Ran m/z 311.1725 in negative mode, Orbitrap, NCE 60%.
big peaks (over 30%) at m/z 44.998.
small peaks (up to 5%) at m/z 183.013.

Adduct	[M+HCOO]-
Neutral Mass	266.1743
Formula	C13H22N4O2
Smiles	CC(C)Cn1cc(NC(=O)NC2(C)CCOC2)cn1
